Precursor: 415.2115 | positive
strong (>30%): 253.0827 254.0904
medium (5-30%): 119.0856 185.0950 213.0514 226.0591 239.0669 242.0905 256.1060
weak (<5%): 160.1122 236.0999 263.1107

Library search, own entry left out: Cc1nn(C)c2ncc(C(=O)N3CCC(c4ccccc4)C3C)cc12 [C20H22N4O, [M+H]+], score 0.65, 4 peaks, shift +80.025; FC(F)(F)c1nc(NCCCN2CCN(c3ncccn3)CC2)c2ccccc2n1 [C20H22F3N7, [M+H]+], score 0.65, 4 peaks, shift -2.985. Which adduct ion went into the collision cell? [M+H]+. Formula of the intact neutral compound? C23H25F3N4. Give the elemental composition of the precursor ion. C23H26F3N4+. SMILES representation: FC(F)(F)c1c(CN2CCC(c3ccccc3)CC2)ccn2c(CC3CC3)nnc12. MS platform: Orbitrap ID-X. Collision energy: 45% (normalized).
